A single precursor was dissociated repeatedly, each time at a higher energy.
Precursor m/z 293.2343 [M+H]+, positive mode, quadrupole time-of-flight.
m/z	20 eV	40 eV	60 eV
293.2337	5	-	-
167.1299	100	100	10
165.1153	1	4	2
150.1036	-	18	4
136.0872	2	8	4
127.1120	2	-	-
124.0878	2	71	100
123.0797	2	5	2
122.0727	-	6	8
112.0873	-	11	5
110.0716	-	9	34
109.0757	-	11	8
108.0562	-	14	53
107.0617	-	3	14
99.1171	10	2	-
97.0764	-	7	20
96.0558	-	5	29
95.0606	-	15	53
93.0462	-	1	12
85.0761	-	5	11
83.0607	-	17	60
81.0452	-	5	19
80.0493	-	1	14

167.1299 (C8H15N4+) is most intense at low collision energy but is overtaken by 124.0878 (C6H10N3+) at high collision energy.
formula: C16H28N4O
smiles: CCCC(C(=O)N1CCN(c2cnn(C)c2)CC1)C(C)C
name: 1-[4-(1-methyl-1H-pyrazol-4-yl)piperazin-1-yl]-2-(propan-2-yl)pentan-1-one
